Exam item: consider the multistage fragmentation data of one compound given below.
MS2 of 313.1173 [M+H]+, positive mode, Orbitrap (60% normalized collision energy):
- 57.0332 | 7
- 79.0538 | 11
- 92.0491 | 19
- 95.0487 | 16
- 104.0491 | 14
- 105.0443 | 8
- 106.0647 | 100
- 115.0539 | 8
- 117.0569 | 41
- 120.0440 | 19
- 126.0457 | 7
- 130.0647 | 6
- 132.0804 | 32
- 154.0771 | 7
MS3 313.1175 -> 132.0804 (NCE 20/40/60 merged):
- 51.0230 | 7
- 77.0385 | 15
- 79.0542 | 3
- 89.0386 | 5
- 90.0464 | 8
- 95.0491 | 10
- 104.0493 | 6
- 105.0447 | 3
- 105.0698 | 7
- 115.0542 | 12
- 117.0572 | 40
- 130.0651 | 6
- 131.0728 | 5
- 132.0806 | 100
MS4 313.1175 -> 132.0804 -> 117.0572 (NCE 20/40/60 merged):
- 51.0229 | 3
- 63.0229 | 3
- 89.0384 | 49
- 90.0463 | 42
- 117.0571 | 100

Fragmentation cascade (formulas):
C17H17N2O4+ -(C8H7NO4)-> C9H10N+ -(CH3)-> C8H7N+
- Deduce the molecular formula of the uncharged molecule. C17H16N2O4
- What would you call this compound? (2-oxo-3-phenyl-1,3-oxazolidin-5-yl)methyl phenylcarbamate
- Annotation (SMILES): O=C(Nc1ccccc1)OCC1CN(c2ccccc2)C(=O)O1
